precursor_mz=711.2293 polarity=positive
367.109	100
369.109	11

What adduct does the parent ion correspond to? [2M+Na]+. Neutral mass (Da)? 344.1195. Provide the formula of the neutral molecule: C18H20N2O3S. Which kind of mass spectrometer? Bruker timsTOF Pro 2. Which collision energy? 40 eV. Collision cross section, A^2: 253.5.
